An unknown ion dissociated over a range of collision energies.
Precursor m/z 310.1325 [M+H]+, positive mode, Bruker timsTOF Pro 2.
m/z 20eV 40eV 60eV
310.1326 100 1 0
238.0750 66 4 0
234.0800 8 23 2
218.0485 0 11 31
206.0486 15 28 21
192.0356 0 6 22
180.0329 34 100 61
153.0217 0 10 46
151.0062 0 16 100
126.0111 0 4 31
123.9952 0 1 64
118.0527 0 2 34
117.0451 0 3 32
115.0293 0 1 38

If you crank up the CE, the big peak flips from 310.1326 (C15H21ClN3O2+) to 151.0062 (C7H4ClN2+).
1. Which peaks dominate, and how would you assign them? 238.0750 C11H13ClN3O+; 234.0800 C12H13ClN3+; 218.0485 C11H9ClN3+; 206.0486 C10H9ClN3+; 180.0329 C8H7ClN3+; 153.0217 C7H6ClN2+; 151.0062 C7H4ClN2+; 126.0111 C6H5ClN+
2. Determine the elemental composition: C15H20ClN3O2
3. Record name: 5-chloro-2-[6-(methoxymethyl)-2,2-dimethylmorpholin-4-yl]-4-methylpyridine-3-carbonitrile
4. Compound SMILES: COCC1CN(c2ncc(Cl)c(C)c2C#N)CC(C)(C)O1
